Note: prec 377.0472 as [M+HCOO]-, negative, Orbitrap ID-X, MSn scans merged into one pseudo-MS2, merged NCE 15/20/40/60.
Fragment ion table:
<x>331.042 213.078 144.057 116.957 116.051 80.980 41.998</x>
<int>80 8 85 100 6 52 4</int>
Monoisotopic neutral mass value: 332.0499
Which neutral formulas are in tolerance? C15H13ClN4OS (-2.6 ppm), C10H10F2N6O3S (-4.0 ppm), C23H8O3 (+5.0 ppm); 51 CHNOPSFCl formulas within 5 ppm
Identify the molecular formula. C15H13ClN4OS
So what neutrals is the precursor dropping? CH2O2 (formic acid from the adduct) to 331.042
Structure, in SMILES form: O=C(NCCn1ccc(-c2ccncc2)n1)c1ccc(Cl)s1
